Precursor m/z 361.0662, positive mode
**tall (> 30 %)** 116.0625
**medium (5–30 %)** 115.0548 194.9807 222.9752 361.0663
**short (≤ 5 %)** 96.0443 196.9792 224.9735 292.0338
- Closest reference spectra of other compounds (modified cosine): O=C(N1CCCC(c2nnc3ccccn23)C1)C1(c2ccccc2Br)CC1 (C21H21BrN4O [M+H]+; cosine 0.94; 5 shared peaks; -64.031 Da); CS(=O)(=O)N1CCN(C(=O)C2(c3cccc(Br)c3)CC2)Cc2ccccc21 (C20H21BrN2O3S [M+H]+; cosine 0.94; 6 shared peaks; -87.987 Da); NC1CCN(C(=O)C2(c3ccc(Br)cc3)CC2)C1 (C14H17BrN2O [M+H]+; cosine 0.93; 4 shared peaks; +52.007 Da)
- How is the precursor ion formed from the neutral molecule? [M+H]+
- exact_mass_neutral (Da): 360.0586
- Molecular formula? C16H17BrN4O
- What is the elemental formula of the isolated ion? C16H18BrN4O+
- MS2 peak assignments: 194.9807 C9H8Br+, 116.0625 C9H8+, 115.0548 C9H7+
- Which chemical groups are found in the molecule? amide, benzene ring, pyrrolidine, aryl bromide
- SMILES: O=C(N1CCC(n2cncn2)C1)C1(c2ccccc2Br)CC1
- Instrument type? Bruker timsTOF Pro 2
- CE: stepped 20/40/60 eV
- Collision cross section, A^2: 171.5
